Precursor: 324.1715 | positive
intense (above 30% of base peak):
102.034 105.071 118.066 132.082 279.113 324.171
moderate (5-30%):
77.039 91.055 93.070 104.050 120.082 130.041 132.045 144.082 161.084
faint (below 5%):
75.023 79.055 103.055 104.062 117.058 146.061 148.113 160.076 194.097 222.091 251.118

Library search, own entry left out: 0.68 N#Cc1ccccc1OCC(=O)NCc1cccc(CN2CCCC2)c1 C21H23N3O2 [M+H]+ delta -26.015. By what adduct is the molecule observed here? [M+H]+. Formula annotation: C19H21N3O2. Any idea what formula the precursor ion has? C19H22N3O2+. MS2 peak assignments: 279.113 C17H15N2O2+; 132.082 C9H10N+; 118.066 C8H8N+; 105.071 C8H9+; 102.034 C7H4N+. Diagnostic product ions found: 91.055 = benzyl/tropylium, 77.039 = phenyl. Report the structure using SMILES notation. CN(C)Cc1ccccc1CNC(=O)COc1ccc(C#N)cc1. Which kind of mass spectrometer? Bruker timsTOF Pro 2. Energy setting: 20/40/60 eV combined. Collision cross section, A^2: 183.2.
